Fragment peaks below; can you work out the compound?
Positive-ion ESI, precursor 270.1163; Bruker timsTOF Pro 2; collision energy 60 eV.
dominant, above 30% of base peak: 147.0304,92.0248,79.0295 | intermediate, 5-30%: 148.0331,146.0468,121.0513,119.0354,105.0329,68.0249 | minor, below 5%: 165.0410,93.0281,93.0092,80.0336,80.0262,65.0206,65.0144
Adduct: [M+H]+
Neutral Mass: 269.1088
Precursor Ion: C11H14F2N5O+
Fragments: 147.0304 C6H3N4O+; 121.0513 C5H5N4+; 119.0354 C5H3N4+
Formula: C11H13F2N5O
Rdbe: 7
Groups: amide; pyrimidine
Name: N-(3,3-difluoro-2-methylbutan-2-yl)-[1,2,4]triazolo[1,5-a]pyrimidine-2-carboxamide
Smiles: CC(F)(F)C(C)(C)NC(=O)c1nc2ncccn2n1
